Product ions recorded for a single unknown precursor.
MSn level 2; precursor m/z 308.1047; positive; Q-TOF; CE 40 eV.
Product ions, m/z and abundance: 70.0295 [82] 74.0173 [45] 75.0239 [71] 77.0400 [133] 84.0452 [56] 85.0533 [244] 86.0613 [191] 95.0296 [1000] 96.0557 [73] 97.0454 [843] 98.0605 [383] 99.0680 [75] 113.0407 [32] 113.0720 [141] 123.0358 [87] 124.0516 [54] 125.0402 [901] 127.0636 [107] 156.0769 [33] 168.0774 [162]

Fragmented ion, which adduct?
[M+H]+
What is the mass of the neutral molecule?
307.0968
Parent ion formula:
C14H15FN3O4+
What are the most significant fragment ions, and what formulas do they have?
125.0402 C7H6FO+; 97.0454 C6H6F+; 95.0296 C6H4F+
Looking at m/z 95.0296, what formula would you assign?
C6H4F+
What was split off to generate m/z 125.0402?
C7H9N3O3
Molecular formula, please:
C14H14FN3O4
How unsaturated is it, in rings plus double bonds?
9
List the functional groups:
amide, benzene ring, morpholine, aryl fluoride
Annotated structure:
O=C(COc1ccc(F)cc1)N1CCOC(c2ncon2)C1
What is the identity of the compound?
2-(4-fluorophenoxy)-1-[2-(1,2,4-oxadiazol-3-yl)morpholin-4-yl]ethan-1-one
